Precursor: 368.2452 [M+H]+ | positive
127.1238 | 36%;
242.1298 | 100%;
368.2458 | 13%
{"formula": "C21H29N5O", "smiles": "CCCc1c(NC(=O)N2CCN(C3CC3)CC2)cnn1-c1cccc(C)c1", "instrument": "Bruker timsTOF Pro 2", "collision_energy": "20 eV", "ccs": "202.7"}
